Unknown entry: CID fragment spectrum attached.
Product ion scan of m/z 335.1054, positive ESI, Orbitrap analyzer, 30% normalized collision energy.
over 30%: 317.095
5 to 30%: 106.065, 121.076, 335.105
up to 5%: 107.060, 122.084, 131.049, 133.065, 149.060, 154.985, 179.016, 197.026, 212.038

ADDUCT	[M+H]+
FORMULA	C16H18N2O4S
GROUPS	carboxylic acid, sulfonamide, benzene ring, pyridine
SMILES	CCc1ccc(S(=O)(=O)NC(C)c2cccnc2)cc1C(=O)O
